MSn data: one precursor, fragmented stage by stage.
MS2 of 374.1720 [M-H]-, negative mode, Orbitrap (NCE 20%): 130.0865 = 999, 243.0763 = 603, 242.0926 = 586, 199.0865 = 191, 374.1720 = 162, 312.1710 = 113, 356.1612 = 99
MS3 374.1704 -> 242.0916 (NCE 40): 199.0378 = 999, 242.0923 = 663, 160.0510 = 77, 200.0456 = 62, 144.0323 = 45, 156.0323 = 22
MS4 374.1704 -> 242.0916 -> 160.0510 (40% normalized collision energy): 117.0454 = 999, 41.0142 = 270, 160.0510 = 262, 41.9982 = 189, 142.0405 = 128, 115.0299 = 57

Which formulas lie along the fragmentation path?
C19H24N3O5- -(C6H12O3)-> C13H12N3O2-
formula	C19H25N3O5
class	Carboxylic acids and derivatives
smiles	C(=O)(NC(CC(C)C)C(=O)O)C(C(C)C)n1c(=O)[nH]c2ccccc2c1=O
name	EiM07-17670
